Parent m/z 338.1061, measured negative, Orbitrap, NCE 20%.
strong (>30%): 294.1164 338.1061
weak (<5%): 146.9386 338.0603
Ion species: [M-H]-
Candidate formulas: C9H16ClF2N9O (-0.2 ppm), C9H15F6N5O2 (+1.1 ppm), C16H21NO5S (-2.0 ppm), C9H18FN7O4S (+2.6 ppm); 30 CHNOPSFCl formulas within 5 ppm
What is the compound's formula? C16H21NO5S
Which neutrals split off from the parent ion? CO2 (carbon dioxide) to 294.1164
Elucidated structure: CC1C(C(=O)O)CCN1S(=O)(=O)c1ccc2c(c1)CC(C)(C)O2
